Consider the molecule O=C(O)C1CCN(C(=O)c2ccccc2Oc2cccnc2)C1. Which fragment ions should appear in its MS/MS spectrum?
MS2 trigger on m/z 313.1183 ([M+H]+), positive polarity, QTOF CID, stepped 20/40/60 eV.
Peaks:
intense (> 30 %): 198.0560 [C12H8NO2+] 313.1193 [C17H17N2O4+] | moderate (5–30 %): 115.0553 142.0660 [C10H8N+] 170.0609 [C11H8NO+] | faint (≤ 5 %): 171.0447 [C11H7O2+]
